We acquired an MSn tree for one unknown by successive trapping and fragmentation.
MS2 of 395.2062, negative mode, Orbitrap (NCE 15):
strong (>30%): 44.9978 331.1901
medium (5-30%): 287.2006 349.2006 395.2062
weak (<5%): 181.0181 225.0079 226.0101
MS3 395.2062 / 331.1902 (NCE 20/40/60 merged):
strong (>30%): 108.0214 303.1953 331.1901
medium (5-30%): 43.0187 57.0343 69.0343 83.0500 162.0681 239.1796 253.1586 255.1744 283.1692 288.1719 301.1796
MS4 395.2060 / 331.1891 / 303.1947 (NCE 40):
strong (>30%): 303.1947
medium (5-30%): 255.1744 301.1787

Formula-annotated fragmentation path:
C21H31O7-, minus CH4O3 gives C20H27O4-, minus CO gives C19H27O3-
- Adduct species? [M+HCOO]-
- Which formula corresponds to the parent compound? C20H30O5
- Structural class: Gamma butyrolactones
- Connectivity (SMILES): C=C1CCC2C(C)(CO)C(O)CCC2(C)C1CC=C1C(=O)OCC1O
- Known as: Andrographolide
